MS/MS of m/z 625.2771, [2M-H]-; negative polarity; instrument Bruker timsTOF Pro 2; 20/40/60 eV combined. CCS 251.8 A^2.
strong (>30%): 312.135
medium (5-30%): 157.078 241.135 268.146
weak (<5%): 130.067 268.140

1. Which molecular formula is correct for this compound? C17H19N3O3
2. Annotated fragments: 312.135 C17H18N3O3-, 268.146 C16H18N3O-, 157.078 C10H9N2-
3. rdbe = 10
4. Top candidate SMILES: Cc1ccccc1-n1cc(C(=O)NC(C)(C(=O)O)C2CC2)cn1
